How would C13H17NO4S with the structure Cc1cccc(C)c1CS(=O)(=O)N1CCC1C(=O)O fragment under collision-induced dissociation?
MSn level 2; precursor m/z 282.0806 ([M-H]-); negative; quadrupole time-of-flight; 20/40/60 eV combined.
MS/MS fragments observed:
> 30 %	71.015
5–30 %	100.041	282.080	254.086	183.049
≤ 5 %	181.032	72.009	198.059
Collision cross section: 163.8
